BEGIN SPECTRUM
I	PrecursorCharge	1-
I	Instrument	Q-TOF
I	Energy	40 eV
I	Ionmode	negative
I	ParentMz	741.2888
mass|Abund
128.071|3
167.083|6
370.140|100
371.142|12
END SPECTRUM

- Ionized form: [2M-H]-
- Assigned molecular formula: C19H21N3O5
- functional_groups: carboxylic acid, amide, benzene ring, piperidine, pyrimidine
- Enter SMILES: O=C(O)C1CCCN(C(=O)Cn2c(=O)ccn(Cc3ccccc3)c2=O)C1
- Compound: 1-[2-(3-benzyl-2,6-dioxo-1,2,3,6-tetrahydropyrimidin-1-yl)acetyl]piperidine-3-carboxylic acid
